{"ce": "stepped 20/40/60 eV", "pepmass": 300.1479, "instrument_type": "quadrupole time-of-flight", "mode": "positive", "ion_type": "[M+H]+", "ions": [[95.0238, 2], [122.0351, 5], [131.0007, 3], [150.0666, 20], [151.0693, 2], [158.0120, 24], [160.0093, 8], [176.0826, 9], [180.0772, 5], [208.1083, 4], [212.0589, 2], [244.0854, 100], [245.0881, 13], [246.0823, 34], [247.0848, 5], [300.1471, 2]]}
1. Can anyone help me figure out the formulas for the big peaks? 244.0854 C10H15ClN3O2+; 158.0120 C5H5ClN3O+; 150.0666 C7H8N3O+
2. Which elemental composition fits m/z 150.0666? C7H8N3O+
3. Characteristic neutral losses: C4H8 (butene) to 244.0854
4. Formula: C14H22ClN3O2
5. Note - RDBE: 5
6. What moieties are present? methoxy, aniline nitrogen, piperidine, aryl chloride
7. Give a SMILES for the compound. COC1CCN(c2cnn(C(C)(C)C)c(=O)c2Cl)CC1
